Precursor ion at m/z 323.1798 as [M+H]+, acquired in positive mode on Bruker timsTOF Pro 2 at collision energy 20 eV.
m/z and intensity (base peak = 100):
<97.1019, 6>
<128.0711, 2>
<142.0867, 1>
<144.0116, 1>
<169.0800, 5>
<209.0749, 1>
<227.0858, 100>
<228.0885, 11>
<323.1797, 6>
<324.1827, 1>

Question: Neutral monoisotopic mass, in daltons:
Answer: 322.1715
Question: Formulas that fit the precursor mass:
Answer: C25H22 (+1.2 ppm), C17H26N2O2S (+3.2 ppm), C14H30N2O2S2 (-7.3 ppm), C16H25F3O3 (-9.5 ppm); 28 CHNOPSFCl formulas within 10 ppm
Question: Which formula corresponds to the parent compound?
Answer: C17H26N2O2S
Question: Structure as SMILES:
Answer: CC1CCCCC1OCC(=O)N1CCCCC1c1nccs1
